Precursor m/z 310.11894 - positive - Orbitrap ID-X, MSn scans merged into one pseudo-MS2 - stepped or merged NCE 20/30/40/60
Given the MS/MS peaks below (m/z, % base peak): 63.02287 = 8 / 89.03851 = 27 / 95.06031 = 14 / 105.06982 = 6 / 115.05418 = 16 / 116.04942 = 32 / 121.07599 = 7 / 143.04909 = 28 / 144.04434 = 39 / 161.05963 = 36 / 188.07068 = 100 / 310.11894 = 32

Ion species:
[M+H]+
What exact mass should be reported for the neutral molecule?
309.1113
Mass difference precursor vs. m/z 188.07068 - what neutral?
C6H6N2O
Molecular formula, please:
C17H15N3O3
Identify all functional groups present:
amide, imide, benzene ring, pyridine
Which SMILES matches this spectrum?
Cc1ccc2c(c1)C(=O)N(C(C)C(=O)Nc1cccnc1)C2=O
